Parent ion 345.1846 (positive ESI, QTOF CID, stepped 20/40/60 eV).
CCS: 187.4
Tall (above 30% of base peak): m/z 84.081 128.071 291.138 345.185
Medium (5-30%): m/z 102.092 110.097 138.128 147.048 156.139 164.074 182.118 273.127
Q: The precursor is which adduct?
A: [M+H]+
Q: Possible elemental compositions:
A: C16H28N2O4S (+1.0 ppm), C9H23ClF2N10 (+2.8 ppm), C17H24N6S (-2.9 ppm), C12H28N2O9 (-6.3 ppm); 49 CHNOPSFCl formulas within 10 ppm
Q: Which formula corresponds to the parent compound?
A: C16H28N2O4S
Q: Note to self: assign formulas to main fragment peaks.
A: 291.138 C12H23N2O4S+, 273.127 C12H21N2O3S+, 164.074 C6H14NO2S+, 147.048 C6H11O2S+, 138.128 C9H16N+, 128.071 C6H10NO2+, 102.092 C5H12NO+, 84.081 C5H10N+
Q: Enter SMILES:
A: O=C(NCC1CCCS(=O)(=O)C1)N1CCC(OCC2CC2)CC1
